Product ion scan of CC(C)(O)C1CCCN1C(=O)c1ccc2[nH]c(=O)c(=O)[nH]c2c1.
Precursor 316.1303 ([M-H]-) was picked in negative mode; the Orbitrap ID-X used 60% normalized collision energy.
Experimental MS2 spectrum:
[41.9981,8] CNO-, [107.0248,6], [132.0326,57] C7H4N2O-, [133.0405,95] C7H5N2O-, [135.0197,6], [146.0489,4] C8H6N2O-, [148.0276,9], [160.0275,10] C8H4N2O2-, [161.0354,29] C8H5N2O2-, [188.0461,6] C9H6N3O2-
[200.0468,7] C10H6N3O2-, [202.0621,17] C10H8N3O2-, [228.0780,100] C12H10N3O2-, [230.0938,40] C12H12N3O2-, [288.1364,8]
